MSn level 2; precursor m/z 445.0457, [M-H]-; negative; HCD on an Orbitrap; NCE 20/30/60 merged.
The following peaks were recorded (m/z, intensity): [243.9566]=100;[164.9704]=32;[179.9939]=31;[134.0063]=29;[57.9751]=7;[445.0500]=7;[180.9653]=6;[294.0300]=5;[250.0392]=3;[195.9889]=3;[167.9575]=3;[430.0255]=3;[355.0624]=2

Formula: C19H18N4O3S3
Smiles: c1(NS(=O)(=O)c2ccc3nc(SC)sc3c2)c(C)n(C)n(-c2ccccc2)c1=O
Name: N-(1,5-dimethyl-3-oxo-2-phenyl-2,3-dihydro-1H-pyrazol-4-yl)-2-(methylthio)-1,3-benzothiazole-6-sulfonamide
